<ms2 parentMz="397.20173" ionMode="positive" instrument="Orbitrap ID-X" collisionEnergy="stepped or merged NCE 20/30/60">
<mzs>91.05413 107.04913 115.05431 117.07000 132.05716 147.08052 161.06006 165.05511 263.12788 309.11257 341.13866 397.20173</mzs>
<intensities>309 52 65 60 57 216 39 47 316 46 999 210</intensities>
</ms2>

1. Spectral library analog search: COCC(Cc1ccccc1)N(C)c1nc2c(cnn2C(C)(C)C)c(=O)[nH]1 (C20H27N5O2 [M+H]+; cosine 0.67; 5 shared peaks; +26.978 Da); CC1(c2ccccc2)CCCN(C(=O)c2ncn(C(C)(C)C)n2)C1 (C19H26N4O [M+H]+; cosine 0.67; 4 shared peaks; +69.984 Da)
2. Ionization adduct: [M+H]+
3. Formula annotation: C24H28O5
4. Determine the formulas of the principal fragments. 341.13866 C20H21O5+; 263.12788 C15H19O4+; 165.05511 C9H9O3+; 132.05716 C9H8O+; 117.07000 C9H9+; 115.05431 C9H7+; 107.04913 C7H7O+; 91.05413 C7H7+
5. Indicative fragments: 107.04913 = hydroxybenzyl, 91.05413 = benzyl/tropylium
6. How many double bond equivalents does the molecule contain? 11
7. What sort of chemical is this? Chalcones and dihydrochalcones
8. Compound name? (E)-3-(4-methoxyphenyl)-1-[2,4,6-trimethoxy-3-(3-methylbut-2-enyl)phenyl]prop-2-en-1-one
9. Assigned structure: COc1ccc(C=CC(=O)c2c(OC)cc(OC)c(CC=C(C)C)c2OC)cc1
